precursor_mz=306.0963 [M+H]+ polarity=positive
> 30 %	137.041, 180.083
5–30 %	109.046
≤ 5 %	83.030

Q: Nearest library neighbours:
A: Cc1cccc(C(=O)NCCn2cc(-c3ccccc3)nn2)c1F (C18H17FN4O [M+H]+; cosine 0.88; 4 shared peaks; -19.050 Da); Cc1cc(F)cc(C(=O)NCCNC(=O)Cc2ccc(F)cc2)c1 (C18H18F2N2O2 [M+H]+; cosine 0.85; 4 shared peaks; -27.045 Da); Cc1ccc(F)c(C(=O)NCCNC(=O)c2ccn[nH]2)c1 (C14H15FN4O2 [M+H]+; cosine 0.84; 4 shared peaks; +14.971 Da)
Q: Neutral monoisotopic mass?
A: 305.0886
Q: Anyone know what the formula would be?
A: C16H16FNO2S
Q: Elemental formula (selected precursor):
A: C16H17FNO2S+
Q: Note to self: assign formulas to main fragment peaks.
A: 180.083 C10H11FNO+, 137.041 C8H6FO+, 109.046 C7H6F+
Q: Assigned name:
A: N-[2-(benzenesulfinyl)ethyl]-2-fluoro-5-methylbenzamide
Q: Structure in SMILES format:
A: Cc1ccc(F)c(C(=O)NCCS(=O)c2ccccc2)c1
Q: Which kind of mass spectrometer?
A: Bruker timsTOF Pro 2
Q: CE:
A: 20/40/60 eV combined
Q: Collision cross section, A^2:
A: 167.3
